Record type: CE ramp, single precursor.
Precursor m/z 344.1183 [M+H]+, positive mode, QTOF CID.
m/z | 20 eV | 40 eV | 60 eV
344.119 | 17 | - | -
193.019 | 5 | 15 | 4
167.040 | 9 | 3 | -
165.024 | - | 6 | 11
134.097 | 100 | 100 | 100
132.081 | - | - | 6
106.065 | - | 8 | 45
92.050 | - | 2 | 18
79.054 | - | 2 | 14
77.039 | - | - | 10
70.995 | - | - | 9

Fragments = 193.019 C7H5N4OS+, 165.024 C6H5N4S+, 134.097 C9H12N+, 106.065 C7H8N+, 92.050 C6H6N+, 77.039 C6H5+
Formula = C16H17N5O2S
Smiles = C(CCOC(=O)c1sc(-c2nnc[nH]2)nc1C)c1cccc(C)n1
